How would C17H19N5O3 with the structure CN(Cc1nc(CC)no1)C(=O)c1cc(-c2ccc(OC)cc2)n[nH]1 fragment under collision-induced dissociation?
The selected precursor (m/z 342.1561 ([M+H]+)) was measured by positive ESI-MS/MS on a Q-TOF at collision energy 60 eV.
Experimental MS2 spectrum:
high: 146.060
mid: 91.054 [C7H7+] 201.066 [C11H9N2O2+] 116.050 103.042 173.071 [C10H9N2O+]
low: 77.039 [C6H5+] 117.057 158.048 [C7H4N5+] 102.046 186.043 [C8H4N5O+] 145.065 119.049
CCS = 185.9
